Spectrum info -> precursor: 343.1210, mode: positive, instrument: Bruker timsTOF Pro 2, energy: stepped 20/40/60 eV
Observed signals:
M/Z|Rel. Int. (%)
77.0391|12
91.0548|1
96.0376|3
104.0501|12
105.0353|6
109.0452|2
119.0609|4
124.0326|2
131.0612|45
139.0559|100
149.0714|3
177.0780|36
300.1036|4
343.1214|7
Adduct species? [M+H]+
Give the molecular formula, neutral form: C17H15FN4O3
Resolved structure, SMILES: COc1ccc(CC(=O)OCc2nnnn2-c2ccccc2)cc1F
